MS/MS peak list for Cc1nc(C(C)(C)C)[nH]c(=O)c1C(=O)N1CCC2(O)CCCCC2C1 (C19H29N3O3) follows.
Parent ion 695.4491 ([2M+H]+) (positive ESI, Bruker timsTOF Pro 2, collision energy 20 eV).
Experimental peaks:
(348.2284;100) [C19H30N3O3+], (330.2192;4) [C19H28N3O2+]
Collision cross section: 270.6
